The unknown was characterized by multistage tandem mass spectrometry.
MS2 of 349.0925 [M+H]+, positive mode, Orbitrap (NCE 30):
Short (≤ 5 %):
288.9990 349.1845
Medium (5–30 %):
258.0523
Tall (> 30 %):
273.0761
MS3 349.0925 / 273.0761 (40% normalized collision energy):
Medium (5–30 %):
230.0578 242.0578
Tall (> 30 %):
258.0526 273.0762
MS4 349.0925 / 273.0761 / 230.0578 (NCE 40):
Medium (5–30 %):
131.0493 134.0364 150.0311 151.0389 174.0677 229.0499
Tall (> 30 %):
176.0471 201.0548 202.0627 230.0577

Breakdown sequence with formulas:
C17H17O8+, minus C2H4O3 gives C15H13O5+, minus C2H3O gives C13H10O4+
{"formula": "C17H16O8", "class": "Benzene and substituted derivatives / Diphenylethers", "smiles": "COC(=O)c1c(O)cc(C)cc1Oc1c(OC)cc(O)cc1C(=O)O"}
